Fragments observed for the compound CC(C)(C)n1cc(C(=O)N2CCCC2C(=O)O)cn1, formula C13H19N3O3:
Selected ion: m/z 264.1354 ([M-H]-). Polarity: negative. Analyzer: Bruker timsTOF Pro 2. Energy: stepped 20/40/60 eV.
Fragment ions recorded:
- INTENSE: 164.0833, 193.1344, 264.1357
- MODERATE: 137.0721, 220.1459
- FAINT: 93.0089, 94.0177, 162.0675
